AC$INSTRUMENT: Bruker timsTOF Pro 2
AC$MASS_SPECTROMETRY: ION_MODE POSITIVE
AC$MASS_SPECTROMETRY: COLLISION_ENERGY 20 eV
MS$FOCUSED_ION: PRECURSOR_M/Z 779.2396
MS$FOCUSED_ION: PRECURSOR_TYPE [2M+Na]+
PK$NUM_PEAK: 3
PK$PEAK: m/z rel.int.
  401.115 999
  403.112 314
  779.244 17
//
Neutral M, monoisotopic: 378.1247
Which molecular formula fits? C21H19ClN4O
